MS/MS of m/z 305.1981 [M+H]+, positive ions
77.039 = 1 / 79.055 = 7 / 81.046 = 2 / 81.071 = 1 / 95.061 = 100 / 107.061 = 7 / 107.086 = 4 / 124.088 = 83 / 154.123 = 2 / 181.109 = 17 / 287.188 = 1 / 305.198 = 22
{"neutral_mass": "304.1899", "candidate_formulas": "C16H24N4O2 (+3.0 ppm), C15H29ClN2O2 (-3.1 ppm), C11H25ClN8 (+5.8 ppm); 13 CHNOPSFCl formulas within 10 ppm", "formula": "C16H24N4O2", "precursor_ion": "C16H25N4O2+", "fragments": "181.109 C8H13N4O+; 124.088 C6H10N3+; 95.061 C5H7N2+", "smiles": "O=C(CCC1CCCC1)NCC(=O)N1CC(c2ncc[nH]2)C1", "instrument": "Bruker timsTOF Pro 2", "collision_energy": "20/40/60 eV combined", "ccs": "177.9"}
